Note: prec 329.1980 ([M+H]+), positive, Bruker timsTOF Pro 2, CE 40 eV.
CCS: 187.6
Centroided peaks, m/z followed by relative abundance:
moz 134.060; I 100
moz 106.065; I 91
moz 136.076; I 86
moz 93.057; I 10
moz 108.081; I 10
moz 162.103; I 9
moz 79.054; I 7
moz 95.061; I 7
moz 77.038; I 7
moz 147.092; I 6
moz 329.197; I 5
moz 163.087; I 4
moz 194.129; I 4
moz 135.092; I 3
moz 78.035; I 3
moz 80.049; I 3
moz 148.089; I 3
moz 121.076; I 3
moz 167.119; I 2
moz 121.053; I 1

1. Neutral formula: C18H24N4O2
2. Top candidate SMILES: CCc1cncc(C(=O)N2CC(COC)C(c3cnn(C)c3)C2)c1
